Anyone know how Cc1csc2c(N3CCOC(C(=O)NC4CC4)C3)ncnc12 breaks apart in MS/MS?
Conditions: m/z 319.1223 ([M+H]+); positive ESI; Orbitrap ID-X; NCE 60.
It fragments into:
44.0493 : 6 <C2H6N+>; 68.0491 : 5 <C4H6N+>; 124.0212 : 5; 149.0165 : 5 <C7H5N2S+>; 150.0243 : 8 <C7H6N2S+>; 151.0321 : 11 <C7H7N2S+>; 164.0400 : 6; 165.0349 : 11; 165.0479 : 61; 167.0272 : 9; 178.0431 : 100 <C8H8N3S+>; 179.0510 : 13 <C8H9N3S+>; 190.0432 : 14 <C9H8N3S+>; 191.0271 : 10 <C9H7N2OS+>; 192.0588 : 65 <C9H10N3S+>; 206.0383 : 9 <C9H8N3OS+>; 206.0745 : 14 <C10H12N3S+>; 234.0696 : 38 <C11H12N3OS+>; 319.1226 : 7 <C15H19N4O2S+>
